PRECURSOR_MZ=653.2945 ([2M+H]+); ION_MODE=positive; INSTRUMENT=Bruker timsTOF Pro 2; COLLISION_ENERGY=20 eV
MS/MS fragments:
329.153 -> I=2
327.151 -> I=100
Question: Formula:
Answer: C16H20F2N2O3
Question: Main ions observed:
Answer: 327.151 C16H21F2N2O3+
